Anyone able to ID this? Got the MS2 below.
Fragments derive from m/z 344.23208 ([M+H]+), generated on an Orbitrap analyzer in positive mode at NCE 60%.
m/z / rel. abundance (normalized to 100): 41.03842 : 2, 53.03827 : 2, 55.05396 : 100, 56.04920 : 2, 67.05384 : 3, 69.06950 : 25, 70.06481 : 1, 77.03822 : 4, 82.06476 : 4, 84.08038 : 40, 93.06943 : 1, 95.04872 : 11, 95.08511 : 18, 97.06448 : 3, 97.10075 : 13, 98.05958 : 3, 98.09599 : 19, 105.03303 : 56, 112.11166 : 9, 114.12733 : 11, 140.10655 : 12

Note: [M+H]+ assumed; M = 344.23208 - 1.0073 = 343.2248 Da.
We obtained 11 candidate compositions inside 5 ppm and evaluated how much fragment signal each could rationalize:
C15H30ClN7 -0.9 ppm, 92%
C13H26FN9O +1.1 ppm, 100%
C20H29N3O2 -3.4 ppm, 100%
C16H25N9 +4.4 ppm, 75%
Coverage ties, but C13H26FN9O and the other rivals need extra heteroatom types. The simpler C20H29N3O2 is right (-3.4 ppm; RDBE 8).
Subformula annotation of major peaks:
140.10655 C8H14NO+, loss of C12H16N2O
105.03303 C7H5O+, loss of C13H25N3O; benzoyl
98.09599 C6H12N+, loss of C14H18N2O2
97.10075 C7H13+, loss of C13H17N3O2
95.08511 C7H11+, loss of C13H19N3O2
95.04872 C6H7O+, loss of C14H23N3O
84.08038 C5H10N+, loss of C15H20N2O2; tetrahydropyridinium (piperidine type)
69.06950 C5H9+, loss of C15H21N3O2
55.05396 C4H7+, loss of C16H23N3O2
What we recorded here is N-(1-benzoylpiperidin-4-yl)-2-(propan-2-yl)pyrrolidine-1-carboxamide, with formula C20H29N3O2 and SMILES CC(C)C1CCCN1C(=O)NC1CCN(C(=O)c2ccccc2)CC1.
